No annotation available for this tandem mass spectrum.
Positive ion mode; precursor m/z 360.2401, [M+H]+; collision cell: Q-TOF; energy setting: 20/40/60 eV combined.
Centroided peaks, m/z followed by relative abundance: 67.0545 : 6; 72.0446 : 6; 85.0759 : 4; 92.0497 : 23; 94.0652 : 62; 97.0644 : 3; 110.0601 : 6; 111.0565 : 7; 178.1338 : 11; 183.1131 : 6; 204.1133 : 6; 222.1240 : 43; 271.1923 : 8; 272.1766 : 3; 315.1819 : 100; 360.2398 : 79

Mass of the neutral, [M+H]+ basis: 360.2401 - 1.0073 = 359.2328 Da
Exam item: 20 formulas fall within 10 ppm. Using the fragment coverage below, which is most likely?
C19H29N5O2 +1.9 ppm, 100%
C17H34N3O3P -2.7 ppm, 83%
C14H30ClN9 +4.3 ppm, 95%
C14H27F2N9 -8.1 ppm, 96%
C17H28F3N5 +8.7 ppm, 93%
For C19H29N5O2, m/z 111.0565 corresponds to C5H7N2O+; C14H27F2N9 offers no such fragment.
Top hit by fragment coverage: C19H29N5O2 [+1.9 ppm, RDBE 8]
Fragment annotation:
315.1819 C17H23N4O2+, loss of dimethylamine or ethylamine (C2H7N)
222.1240 C11H16N3O2+, loss of C8H14N2
178.1338 C10H16N3+, loss of C9H14N2O2
94.0652 C6H8N+, loss of C13H22N4O2
92.0497 C6H6N+, loss of C13H24N4O2
Pieces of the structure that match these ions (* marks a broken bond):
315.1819 *C(=O)N1CCC(C(=O)N2CCN(Cc3cccnc3)CC2)CC1
222.1240 *C(=O)N1CCC(C(=O)N2CCN(*)CC2)CC1
178.1338 *N1CCN(Cc2cccnc2)CC1
94.0652 *Cc1cccnc1
With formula C19H29N5O2, the structure that explains the spectrum is CN(C)C(=O)N1CCC(C(=O)N2CCN(Cc3cccnc3)CC2)CC1.
